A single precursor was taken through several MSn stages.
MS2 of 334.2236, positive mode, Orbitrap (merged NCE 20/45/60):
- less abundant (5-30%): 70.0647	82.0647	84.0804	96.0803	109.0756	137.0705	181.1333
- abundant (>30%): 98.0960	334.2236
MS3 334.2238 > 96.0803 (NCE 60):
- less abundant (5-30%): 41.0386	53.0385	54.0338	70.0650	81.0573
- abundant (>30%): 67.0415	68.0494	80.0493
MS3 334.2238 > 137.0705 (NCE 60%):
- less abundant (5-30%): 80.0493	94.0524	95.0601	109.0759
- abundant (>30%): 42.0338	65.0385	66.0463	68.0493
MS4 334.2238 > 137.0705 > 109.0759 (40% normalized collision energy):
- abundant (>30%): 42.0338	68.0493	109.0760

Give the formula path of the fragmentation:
C17H28N5O2+ -(C11H18N4O2)-> C6H10N+
C17H28N5O2+ -(C10H19N3O)-> C7H9N2O+ -(CO)-> C6H9N2+
1. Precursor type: [M+H]+
2. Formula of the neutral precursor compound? C17H27N5O2
3. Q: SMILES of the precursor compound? CCN1CCCC(N2CC(NC(=O)Cc3cc(C)nn3C)C2)C1=O
